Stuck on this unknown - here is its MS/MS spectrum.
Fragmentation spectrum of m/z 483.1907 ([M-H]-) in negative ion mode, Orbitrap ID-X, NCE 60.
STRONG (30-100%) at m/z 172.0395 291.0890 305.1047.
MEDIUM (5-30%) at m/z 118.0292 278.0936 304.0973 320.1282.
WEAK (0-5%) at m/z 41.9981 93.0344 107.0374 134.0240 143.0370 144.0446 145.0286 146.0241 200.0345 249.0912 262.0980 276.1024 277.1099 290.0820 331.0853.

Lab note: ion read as [M-H]-, so M = 483.1907 + 1.0073 = 484.1980 Da.
My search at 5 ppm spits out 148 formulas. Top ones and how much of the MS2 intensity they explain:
C18H30ClN10O2P +0.1 ppm, 99%
C22H25FN8O4 -0.6 ppm, 99%
C18H29F4N6O3P +1.0 ppm, 99%
C27H27F3N2O3 +1.2 ppm, 99%
C29H28N2O5 -3.8 ppm, 99%
Rather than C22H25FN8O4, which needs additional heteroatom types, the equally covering C29H28N2O5 is selected (-3.8 ppm, RDBE 17).
Assign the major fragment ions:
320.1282 C20H18NO3-, loss of C9H9NO2
305.1047 C19H15NO3-, loss of C10H12NO2
304.0973 C19H14NO3-, loss of C10H13NO2
291.0890 C18H13NO3-, loss of C11H14NO2
276.1024 C18H14NO2-, loss of C11H13NO3
145.0286 C9H5O2-, loss of C20H22N2O3
118.0292 C7H4NO-, loss of C22H23NO4
Portions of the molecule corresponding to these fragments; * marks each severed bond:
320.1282 *n1cc(C(=O)c2ccc(CC)cc2)c(=O)c2cc(OCC)ccc21
276.1024 *c1ccc2c(c1)c(=O)c(C(=O)c1ccc(CC)cc1)cn2*
118.0292 *C(=O)Nc1ccccc1*
Result: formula C29H28N2O5, SMILES O=C(Cn1cc(C(=O)c2ccc(CC)cc2)c(=O)c2cc(OCC)ccc21)Nc1ccccc1OC
